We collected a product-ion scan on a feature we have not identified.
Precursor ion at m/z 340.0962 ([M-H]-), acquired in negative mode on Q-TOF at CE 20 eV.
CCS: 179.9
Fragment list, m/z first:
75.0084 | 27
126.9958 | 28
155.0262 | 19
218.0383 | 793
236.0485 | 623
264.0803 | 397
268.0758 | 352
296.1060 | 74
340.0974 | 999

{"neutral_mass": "341.1030", "neutral_losses": "CO2 (carbon dioxide) to 296.1060", "formula": "C16H20ClNO5", "smiles": "CCOc1cc(Cl)ccc1C(=O)N1CCC(COC)(C(=O)O)C1"}
